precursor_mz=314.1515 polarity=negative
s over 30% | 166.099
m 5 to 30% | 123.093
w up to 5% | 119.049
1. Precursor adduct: [M-H]-
2. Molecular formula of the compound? C17H21N3O3
3. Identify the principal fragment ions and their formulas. 166.099 C8H12N3O-, 123.093 C7H11N2-, 119.049 C8H7O-
4. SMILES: CCn1nc(C)c(C(=O)NCC(C(=O)O)c2ccccc2)c1C
5. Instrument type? Bruker timsTOF Pro 2
6. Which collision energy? 40 eV
7. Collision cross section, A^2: 192.6
